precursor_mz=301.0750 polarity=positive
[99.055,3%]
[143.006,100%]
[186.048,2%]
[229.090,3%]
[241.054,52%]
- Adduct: [M+H]+
- Which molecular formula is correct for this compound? C13H14ClFN2O3
- Which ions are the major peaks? 241.054 C11H11ClFN2O+, 143.006 C7H5ClF+, 99.055 C4H7N2O+
- What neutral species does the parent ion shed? C2H4O2 (acetic acid) to 241.054
- IHD? 7
- Annotated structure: O=C(O)CC1C(=O)NCCN1Cc1ccc(F)cc1Cl
- Instrument: Orbitrap ID-X
- Which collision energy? 30% (normalized)
